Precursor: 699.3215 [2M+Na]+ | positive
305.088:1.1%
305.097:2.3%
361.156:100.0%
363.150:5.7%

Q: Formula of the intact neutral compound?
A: C17H26N2O3S
Q: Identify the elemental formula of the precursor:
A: C34H52N4NaO6S2+
Q: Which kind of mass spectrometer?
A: Bruker timsTOF Pro 2
Q: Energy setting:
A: 40 eV
Q: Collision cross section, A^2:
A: 260.6
